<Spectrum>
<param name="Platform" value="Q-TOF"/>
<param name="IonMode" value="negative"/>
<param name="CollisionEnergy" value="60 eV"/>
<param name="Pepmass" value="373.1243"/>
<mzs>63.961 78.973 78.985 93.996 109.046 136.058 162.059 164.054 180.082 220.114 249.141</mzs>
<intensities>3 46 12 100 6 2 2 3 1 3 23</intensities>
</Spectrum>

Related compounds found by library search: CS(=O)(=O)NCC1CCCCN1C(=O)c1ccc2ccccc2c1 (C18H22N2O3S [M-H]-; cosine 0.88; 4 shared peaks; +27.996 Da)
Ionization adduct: [M+HCOO]-
Chemical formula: C15H21FN2O3S
Exercise: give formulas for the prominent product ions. 249.141 C14H18FN2O-; 93.996 CH4NO2S-; 78.973 HNO2S-
Structural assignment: Cc1ccc(CNC(=O)C2CCN(S(C)(=O)=O)CC2)cc1F
